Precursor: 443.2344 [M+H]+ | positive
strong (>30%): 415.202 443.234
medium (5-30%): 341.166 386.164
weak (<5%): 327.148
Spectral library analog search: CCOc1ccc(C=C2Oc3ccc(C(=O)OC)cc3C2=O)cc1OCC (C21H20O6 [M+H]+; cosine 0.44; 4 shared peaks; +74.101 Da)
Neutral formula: C28H30N2O3
For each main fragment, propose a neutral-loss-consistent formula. 415.202 C26H27N2O3+; 386.164 C24H22N2O3+; 341.166 C23H21N2O+
How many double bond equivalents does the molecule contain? 15
Groups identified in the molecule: ester, aniline nitrogen, benzene ring
Structure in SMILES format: c1(C)cc2c(-c3ccccc3C(=O)OCC)c3cc(C)c(NCC)cc3oc-2cc1=NCC
Identify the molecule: RHODAMINE 6G
Which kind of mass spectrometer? Orbitrap ID-X, MSn scans merged into one pseudo-MS2
Collision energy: NCE 20/40/60 merged
